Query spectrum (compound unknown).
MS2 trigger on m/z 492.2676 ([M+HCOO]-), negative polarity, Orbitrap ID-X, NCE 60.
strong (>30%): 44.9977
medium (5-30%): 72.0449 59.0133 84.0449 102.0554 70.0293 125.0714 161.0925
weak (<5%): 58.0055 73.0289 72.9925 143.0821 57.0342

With [M+HCOO]- as the ion type, we get M = 492.2676 - 44.9982 = 447.2694.
Taking C19H37N5O7 from the 35 candidates at 5 ppm (+0.2 ppm error, RDBE 4).
Major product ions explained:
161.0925 C6H13N2O3-, loss of C14H25N3O6
125.0714 C6H9N2O-, loss of C14H29N3O8
102.0554 C4H8NO2-, loss of C16H30N4O7
84.0449 C4H6NO-, loss of C16H32N4O8
73.0289 C3H5O2-, loss of C17H33N5O7
72.0449 C3H6NO-, loss of C17H32N4O8
70.0293 C3H4NO-, loss of C17H34N4O8
59.0133 C2H3O2-, loss of C18H35N5O7; acetate or sugar cross-ring ion
44.9977 CHO2-, loss of C19H37N5O7
Likely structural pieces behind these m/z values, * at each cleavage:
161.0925 *OC1C(N)CC(N)C(O*)C1O
125.0714 *C1OC(CN)=CCC1N
84.0449 *CC=C(CN)O*
73.0289 *OCC(*)(C)O
State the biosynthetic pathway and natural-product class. Carbohydrates; Polyols; Amino cyclitols
What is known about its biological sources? Micromonospora inyonensis
Compound: sisomicin. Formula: C19H37N5O7. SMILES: CNC1C(O)C(OC2C(N)CC(N)C(OC3OC(CN)=CCC3N)C2O)OCC1(C)O.
